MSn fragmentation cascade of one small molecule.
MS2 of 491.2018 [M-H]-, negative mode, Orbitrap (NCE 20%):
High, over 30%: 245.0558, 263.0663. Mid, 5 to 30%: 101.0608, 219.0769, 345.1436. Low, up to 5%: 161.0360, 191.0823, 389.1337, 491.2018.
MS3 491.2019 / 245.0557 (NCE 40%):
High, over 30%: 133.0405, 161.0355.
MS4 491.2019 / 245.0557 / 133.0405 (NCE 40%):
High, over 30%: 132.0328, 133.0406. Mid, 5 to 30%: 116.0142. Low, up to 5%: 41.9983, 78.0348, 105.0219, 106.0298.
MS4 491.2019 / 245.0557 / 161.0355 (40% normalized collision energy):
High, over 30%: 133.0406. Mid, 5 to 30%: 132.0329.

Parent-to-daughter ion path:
C24H31N2O9-, minus C12H22O5 gives C12H9N2O4-, minus C5H4O3 gives C7H5N2O-
C24H31N2O9-, minus C12H22O5 gives C12H9N2O4-, minus C4H4O2 gives C8H5N2O2-
1. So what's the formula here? C24H32N2O9
2. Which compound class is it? Benzene and substituted derivatives / Benzoic acids and derivatives
3. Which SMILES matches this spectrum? CC=C(NC(=O)c1cccc(NC=O)c1O)C(=O)OC(C)C(OC(=O)C(C)CC)C(CC)C(=O)O
